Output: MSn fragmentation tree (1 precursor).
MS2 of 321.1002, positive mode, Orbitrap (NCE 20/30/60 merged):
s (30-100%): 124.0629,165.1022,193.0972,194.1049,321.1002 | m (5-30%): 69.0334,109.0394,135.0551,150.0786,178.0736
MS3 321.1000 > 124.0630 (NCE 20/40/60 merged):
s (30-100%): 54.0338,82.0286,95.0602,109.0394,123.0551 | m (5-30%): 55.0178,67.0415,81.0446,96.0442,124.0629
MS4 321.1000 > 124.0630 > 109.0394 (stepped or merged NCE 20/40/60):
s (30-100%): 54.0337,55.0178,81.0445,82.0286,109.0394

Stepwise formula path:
C16H18ClN2O3+ -(C10H10ClO2)-> C6H8N2O+ -(CH3)-> C5H5N2O+
The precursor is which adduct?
[M+H]+
Which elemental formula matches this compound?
C16H17ClN2O3
Elucidated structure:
COc1ccc(NC(=O)C(C)(C)Oc2ccc(Cl)cc2)cn1
